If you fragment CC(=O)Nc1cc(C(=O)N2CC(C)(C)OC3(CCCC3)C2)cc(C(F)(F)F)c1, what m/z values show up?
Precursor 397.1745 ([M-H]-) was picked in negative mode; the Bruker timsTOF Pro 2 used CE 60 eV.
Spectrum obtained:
Mass = 156.0338 159.0303 160.0379 174.0526 186.0168 201.0407 202.0485 204.0281 211.0879 214.0357 215.0472 228.0280 237.1033 257.0902 355.1648 397.1774
RA = 21 65 1000 29 69 89 437 132 22 29 29 23 35 33 248 62
label = - [C7H4F3N-] [C7H5F3N-] [C8H7F3N-] [C8H3F3NO-] [C9H6F3NO-] [C9H7F3NO-] - [C13H11N2O-] [C9H5F3N2O-] - [C10H5F3NO2-] [C15H13N2O-] [C12H12F3N2O-] [C18H22F3N2O2-] [C20H24F3N2O3-]
